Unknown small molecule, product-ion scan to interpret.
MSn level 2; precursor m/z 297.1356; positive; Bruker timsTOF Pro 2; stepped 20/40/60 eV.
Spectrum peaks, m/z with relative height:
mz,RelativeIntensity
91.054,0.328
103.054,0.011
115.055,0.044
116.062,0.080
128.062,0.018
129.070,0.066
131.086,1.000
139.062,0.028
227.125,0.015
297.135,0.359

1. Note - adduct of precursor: [M+H]+
2. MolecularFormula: C16H16N4O2
3. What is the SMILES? Cc1nc(Cc2noc(C3CCCc4ccccc43)n2)no1
